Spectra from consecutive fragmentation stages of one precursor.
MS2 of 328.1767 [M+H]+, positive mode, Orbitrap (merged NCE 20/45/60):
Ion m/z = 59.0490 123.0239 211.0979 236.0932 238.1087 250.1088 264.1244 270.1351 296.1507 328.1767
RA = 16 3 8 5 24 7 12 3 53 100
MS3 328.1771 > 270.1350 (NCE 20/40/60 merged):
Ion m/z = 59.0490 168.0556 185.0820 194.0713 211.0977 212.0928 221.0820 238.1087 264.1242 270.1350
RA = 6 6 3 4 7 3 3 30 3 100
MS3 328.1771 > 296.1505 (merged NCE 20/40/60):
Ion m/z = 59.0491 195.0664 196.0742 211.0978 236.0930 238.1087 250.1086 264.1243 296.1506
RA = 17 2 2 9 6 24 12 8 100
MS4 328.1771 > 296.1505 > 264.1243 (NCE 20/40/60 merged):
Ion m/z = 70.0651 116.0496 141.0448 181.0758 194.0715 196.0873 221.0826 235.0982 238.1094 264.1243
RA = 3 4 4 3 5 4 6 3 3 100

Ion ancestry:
C17H22N5O2+ -(C3H6O)-> C14H16N5O+
C17H22N5O2+ -(CH4O)-> C16H18N5O+ -(CH4O)-> C15H14N5+
Which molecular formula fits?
C17H21N5O2
Annotation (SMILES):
COCCN(CCOC)c1ncnc2c1cnn2-c1ccccc1
